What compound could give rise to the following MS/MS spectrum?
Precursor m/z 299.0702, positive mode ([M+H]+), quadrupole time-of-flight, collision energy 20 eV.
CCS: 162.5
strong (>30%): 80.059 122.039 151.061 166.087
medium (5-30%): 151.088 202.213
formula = C12H14N2O5S
smiles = COc1cccc(S(=O)(=O)Nc2cnoc2C)c1OC
name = 2,3-dimethoxy-N-(5-methyl-1,2-oxazol-4-yl)benzene-1-sulfonamide
